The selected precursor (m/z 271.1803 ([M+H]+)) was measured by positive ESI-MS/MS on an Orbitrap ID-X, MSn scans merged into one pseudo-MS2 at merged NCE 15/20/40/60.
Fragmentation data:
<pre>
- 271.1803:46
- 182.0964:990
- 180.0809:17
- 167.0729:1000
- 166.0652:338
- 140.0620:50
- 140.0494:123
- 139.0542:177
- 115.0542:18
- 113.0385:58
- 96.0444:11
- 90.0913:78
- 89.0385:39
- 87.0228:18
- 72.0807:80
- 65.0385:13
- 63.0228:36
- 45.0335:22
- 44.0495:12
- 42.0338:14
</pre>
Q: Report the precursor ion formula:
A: C17H23N2O+
Q: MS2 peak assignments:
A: 182.0964 C13H12N+, 167.0729 C12H9N+, 166.0652 C12H8N+, 90.0913 C4H12NO+, 72.0807 C4H10N+
Q: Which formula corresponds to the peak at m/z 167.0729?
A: C12H9N+
Q: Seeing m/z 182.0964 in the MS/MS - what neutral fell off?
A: C4H11NO
Q: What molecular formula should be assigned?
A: C17H22N2O
Q: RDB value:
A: 8
Q: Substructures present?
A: tertiary amine, benzene ring, pyridine
Q: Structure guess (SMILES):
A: c1ccccc1C(C)(OCCN(C)C)c1ccccn1
Q: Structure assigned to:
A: UNII-WC177DTO9Q
